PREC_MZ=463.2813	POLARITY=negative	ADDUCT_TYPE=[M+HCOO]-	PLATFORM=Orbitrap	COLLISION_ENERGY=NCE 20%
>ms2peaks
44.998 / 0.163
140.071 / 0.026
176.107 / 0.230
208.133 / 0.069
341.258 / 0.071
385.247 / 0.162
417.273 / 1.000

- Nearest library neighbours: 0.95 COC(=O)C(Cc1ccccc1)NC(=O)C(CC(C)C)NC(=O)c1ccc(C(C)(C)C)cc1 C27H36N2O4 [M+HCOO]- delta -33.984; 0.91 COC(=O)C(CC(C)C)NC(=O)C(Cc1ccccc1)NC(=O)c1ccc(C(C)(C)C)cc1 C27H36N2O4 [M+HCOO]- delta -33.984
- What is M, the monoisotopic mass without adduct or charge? 418.2832
- Which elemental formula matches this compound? C24H38N2O4
- Parent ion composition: C25H39N2O6-
- Major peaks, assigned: 44.998 CHO2-
- What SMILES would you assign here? COC(=O)C(CC(C)C)NC(=O)C(CC(C)C)NC(=O)c1ccc(C(C)(C)C)cc1
